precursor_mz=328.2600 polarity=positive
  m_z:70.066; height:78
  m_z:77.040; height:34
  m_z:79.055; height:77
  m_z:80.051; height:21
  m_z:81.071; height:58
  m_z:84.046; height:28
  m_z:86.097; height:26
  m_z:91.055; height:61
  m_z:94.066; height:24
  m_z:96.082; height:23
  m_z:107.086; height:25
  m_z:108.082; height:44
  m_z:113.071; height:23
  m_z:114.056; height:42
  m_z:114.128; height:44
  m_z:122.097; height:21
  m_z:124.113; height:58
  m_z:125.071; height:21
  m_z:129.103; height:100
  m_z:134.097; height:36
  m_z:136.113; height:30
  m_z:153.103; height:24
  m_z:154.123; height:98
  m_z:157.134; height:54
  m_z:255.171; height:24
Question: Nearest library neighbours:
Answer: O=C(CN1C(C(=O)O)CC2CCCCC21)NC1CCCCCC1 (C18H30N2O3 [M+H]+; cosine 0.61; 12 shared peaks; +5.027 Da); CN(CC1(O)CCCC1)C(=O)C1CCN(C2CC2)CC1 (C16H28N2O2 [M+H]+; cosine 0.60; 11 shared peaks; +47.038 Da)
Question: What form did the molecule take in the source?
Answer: [M+H]+
Question: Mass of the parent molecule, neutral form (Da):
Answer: 327.2522
Question: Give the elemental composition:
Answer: C17H33N3O3
Question: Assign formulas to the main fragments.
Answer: 157.134 C8H17N2O+; 154.123 C9H16NO+; 129.103 C6H13N2O+; 124.113 C8H14N+; 91.055 C7H7+; 81.071 C6H9+; 79.055 C6H7+; 70.066 C4H8N+
Question: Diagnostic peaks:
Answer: 70.066 = pyrrolinium (proline/pyrrolidine immonium)
Question: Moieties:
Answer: alcohol; tertiary amine; urea; pyrrolidine
Question: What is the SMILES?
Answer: CCN(CC)C(C)CNC(=O)N1CCCC1C1COCCC1O
Question: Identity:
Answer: N-[2-(diethylamino)propyl]-2-(4-hydroxyoxan-3-yl)pyrrolidine-1-carboxamide
Question: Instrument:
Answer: Bruker timsTOF Pro 2
Question: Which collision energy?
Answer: 60 eV
Question: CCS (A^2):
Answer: 181.2
